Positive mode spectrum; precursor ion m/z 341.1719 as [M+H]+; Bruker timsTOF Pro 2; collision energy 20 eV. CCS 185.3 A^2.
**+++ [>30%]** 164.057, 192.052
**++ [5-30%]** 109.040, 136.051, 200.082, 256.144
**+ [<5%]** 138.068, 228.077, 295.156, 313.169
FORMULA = C17H20N6O2
NAME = N-[4-(butan-2-yl)phenyl]-2-{7-methyl-4-oxo-3H,4H,7H-pyrazolo[3,4-d][1,2,3]triazin-3-yl}acetamide
SMILES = CCC(C)c1ccc(NC(=O)Cn2nnc3c(cnn3C)c2=O)cc1
